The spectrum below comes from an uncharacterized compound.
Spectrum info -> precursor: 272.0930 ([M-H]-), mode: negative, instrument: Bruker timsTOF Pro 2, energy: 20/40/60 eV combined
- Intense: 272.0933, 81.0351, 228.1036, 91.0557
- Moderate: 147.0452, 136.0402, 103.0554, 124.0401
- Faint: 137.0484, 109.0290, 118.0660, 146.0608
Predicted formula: C15H15NO4. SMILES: Cc1ccc(C(=O)NC(Cc2ccccc2)C(=O)O)o1.
